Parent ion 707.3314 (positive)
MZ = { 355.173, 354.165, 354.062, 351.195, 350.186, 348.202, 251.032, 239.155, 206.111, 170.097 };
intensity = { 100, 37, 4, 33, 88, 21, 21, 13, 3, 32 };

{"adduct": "[2M+H]+", "formula": "C21H23NO4", "fragments": "170.097 C12H12N+", "smiles": "C1(OCCc2ccccc2)CCN(C(=O)c2ccc(C(=O)O)cc2)CC1", "instrument": "Bruker timsTOF Pro 2", "collision_energy": "40 eV", "ccs": "265.7"}
